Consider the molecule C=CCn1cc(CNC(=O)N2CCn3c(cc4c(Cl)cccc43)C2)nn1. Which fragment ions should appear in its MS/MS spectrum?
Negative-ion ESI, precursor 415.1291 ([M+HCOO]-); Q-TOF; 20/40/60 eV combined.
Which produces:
{150.012, 29} "C8H5ClN-"
{163.019, 349}
{163.062, 56} "C7H7N4O-"
{205.053, 1000} "C11H10ClN2-"
{369.123, 857} "C18H18ClN6O-"
Ion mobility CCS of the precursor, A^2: 200.9
